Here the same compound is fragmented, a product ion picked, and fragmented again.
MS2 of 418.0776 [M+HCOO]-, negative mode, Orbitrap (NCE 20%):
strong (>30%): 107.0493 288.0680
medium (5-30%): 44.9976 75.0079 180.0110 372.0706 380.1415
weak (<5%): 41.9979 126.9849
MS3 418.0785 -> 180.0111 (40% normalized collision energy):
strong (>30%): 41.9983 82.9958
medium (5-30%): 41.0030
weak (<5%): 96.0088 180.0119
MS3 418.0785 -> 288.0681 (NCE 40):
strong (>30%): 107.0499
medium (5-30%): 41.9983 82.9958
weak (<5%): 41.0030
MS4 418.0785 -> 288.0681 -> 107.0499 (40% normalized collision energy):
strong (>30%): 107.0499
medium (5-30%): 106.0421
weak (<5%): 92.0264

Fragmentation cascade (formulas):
C20H20NO5S2- -(C12H14O3S)-> C8H6NO2S-
{"formula": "C19H19NO3S2", "smiles": "c1ccsc1C(O)(CNC(=O)COc1ccccc1C)c1cccs1"}
